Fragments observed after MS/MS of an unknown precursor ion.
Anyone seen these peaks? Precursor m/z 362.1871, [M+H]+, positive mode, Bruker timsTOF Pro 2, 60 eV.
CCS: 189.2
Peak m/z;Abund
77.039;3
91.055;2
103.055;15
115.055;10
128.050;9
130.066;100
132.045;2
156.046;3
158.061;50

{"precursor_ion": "C22H24N3O2+", "diagnostic_ions": "77.039 = phenyl", "formula": "C22H23N3O2", "rdbe": "13", "groups": "amide, tertiary amine, benzene ring, pyridine, piperazine", "smiles": "O=C(Cc1ccccc1)N1CCN(Cc2cc3ccccc3[nH]c2=O)CC1"}
